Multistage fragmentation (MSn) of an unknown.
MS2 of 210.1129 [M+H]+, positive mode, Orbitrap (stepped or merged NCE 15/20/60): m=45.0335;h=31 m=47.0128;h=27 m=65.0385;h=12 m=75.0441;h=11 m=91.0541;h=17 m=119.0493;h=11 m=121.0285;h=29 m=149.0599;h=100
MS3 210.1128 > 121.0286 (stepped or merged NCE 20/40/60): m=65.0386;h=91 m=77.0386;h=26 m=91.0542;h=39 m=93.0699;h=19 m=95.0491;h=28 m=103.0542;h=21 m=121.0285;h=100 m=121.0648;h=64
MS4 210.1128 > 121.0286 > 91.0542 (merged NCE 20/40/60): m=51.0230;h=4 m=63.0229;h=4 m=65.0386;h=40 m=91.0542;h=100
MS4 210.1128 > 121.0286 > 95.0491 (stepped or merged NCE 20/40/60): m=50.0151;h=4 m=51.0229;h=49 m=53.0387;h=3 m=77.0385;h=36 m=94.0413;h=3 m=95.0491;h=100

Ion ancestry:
C11H16NO3+ -(C4H11NO)-> C7H5O2+
FORMULA: C11H15NO3
SMILES: CCOCCOc1ccccc1C(N)=O
NAME: Etosalamide
